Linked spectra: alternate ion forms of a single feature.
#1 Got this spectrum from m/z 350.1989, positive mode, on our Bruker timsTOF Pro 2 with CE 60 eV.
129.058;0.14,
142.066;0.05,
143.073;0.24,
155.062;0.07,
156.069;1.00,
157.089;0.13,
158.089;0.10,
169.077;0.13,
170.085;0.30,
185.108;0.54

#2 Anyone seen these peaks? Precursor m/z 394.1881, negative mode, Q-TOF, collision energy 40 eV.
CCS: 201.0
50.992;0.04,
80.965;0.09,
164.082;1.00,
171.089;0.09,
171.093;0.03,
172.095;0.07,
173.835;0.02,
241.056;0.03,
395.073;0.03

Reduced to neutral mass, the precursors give 349.1916 from 350.1989 as [M+H]+, 349.1899 from 394.1881 as [M+HCOO]-.
Formula	C20H23N5O
Fragments	from the [M+H]+ precursor, 185.108 C12H13N2+, 170.085 C11H10N2+, 156.069 C10H8N2+, 143.073 C10H9N+, 129.058 C9H7N+
Smiles	CCc1ccc2nccc(N3CC(C(N)=O)C(c4cnn(C)c4)C3)c2c1
